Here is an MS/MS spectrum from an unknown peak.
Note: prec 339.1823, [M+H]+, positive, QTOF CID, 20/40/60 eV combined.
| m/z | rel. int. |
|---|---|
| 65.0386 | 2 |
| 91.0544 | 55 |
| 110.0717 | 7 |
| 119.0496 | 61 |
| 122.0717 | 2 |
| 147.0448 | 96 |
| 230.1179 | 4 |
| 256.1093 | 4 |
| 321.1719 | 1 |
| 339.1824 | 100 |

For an [M+H]+ ion, the uncharged species has mass 339.1823 - 1.0073 = 338.1750 Da.
10 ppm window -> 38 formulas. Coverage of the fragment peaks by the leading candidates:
C12H22N10S +0.2 ppm, 99%
C16H23FN4O3 -1.2 ppm, 100%
C19H22N4O2 +2.2 ppm, 100%
C17H27N2O3P -2.7 ppm, 100%
C14H23ClN8 +4.7 ppm, 99%
Tie-break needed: C19H22N4O2 = C16H23FN4O3 on fragment coverage. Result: C19H22N4O2 (+2.2 ppm, RDBE 11).
Annotated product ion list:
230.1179 C14H16NO2+, loss of C5H7N3
147.0448 C9H7O2+, loss of C10H16N4
119.0496 C8H7O+, loss of C11H16N4O
110.0717 C5H8N3+, loss of C14H15NO2
91.0544 C7H7+, loss of C12H16N4O2; benzyl/tropylium
Rough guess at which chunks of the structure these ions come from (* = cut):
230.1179 *C1CCN(C(=O)c2ccc3c(c2)COC3)CC1
147.0448 *C(=O)c1ccc2c(c1)COC2
119.0496 *c1ccc2c(c1)COC2
110.0717 *Nc1ccc(C)nn1
The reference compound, Cc1ccc(NC2CCN(C(=O)c3ccc4c(c3)COC4)CC2)nn1, has the formula C19H22N4O2.
